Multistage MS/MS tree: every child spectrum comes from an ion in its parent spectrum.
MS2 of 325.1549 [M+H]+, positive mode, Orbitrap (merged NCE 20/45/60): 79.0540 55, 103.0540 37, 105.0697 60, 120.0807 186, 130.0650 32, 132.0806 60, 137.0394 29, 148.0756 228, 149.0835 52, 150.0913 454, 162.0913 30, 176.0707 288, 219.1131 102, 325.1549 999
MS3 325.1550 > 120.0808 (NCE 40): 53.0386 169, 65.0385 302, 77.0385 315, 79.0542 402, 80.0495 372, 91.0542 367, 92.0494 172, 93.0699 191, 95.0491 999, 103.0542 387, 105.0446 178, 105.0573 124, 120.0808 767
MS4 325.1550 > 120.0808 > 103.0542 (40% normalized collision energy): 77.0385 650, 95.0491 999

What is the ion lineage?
C19H21N2O3+ -(C11H11NO3)-> C8H10N+ -(H3N)-> C8H7+
Formula: C19H20N2O3
Smiles: O=C(c1cc(=O)[nH]c2c1CCCC2)N1CCOc2ccccc2C1
